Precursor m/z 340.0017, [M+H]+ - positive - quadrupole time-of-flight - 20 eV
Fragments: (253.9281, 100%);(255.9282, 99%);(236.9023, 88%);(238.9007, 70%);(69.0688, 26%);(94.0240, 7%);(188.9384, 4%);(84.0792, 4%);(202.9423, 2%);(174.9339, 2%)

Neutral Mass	338.9940
Formula	C11H15BrFNO3S
Fragments	253.9281 C6H6BrFNO2S+, 236.9023 C6H3BrFO2S+, 84.0792 C5H10N+, 69.0688 C5H9+
Smiles	CC(C)C(CO)NS(=O)(=O)c1cc(Br)ccc1F
Name	5-bromo-2-fluoro-N-[(2S)-1-hydroxy-3-methylbutan-2-yl]benzene-1-sulfonamide
